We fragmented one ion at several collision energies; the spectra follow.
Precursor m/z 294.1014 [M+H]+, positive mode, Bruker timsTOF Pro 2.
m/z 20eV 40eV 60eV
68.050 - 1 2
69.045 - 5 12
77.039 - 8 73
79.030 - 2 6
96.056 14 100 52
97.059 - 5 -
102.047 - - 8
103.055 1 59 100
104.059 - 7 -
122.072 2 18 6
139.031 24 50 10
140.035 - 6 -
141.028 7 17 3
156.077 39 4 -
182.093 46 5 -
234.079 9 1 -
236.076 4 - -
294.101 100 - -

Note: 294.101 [C14H17ClN3O2+] is the top peak at low CE, replaced by 103.055 [C8H7+] once the energy is high.
Question: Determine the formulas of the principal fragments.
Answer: 182.093 C8H12N3O2+; 156.077 C6H10N3O2+; 139.031 C8H8Cl+; 122.072 C6H8N3+; 103.055 C8H7+; 96.056 C4H6N3+; 77.039 C6H5+; 69.045 C3H5N2+
Question: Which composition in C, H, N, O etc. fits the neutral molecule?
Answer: C14H16ClN3O2
Question: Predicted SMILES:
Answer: COC(=O)Cn1ccc(NC(C)c2ccccc2Cl)n1
